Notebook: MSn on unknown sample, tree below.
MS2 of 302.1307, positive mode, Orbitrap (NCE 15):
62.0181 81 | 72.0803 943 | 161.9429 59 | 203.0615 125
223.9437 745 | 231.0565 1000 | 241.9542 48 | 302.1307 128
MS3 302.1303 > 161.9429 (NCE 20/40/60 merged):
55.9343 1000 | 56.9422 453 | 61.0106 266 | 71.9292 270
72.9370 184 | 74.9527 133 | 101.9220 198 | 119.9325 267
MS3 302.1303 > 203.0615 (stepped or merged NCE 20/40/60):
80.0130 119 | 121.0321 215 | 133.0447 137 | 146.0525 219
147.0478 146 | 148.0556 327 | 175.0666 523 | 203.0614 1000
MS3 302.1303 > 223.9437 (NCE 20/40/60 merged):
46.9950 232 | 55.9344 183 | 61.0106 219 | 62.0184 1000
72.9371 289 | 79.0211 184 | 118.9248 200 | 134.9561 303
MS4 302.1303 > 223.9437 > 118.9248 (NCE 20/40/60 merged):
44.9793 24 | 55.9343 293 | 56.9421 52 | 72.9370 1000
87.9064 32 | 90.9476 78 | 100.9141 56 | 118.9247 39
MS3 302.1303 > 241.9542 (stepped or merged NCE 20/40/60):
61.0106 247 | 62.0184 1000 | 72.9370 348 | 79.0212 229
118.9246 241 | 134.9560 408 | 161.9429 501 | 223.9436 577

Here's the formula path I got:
C16H17FN3O2+ -(C5H9NO)-> C11H8FN2O+
Question: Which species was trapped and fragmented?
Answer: [M+H]+
Question: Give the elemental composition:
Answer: C16H16FN3O2
Question: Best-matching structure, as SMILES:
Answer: C1CCCN1C(=O)Cn1nc(-c2ccccc2F)ccc1=O
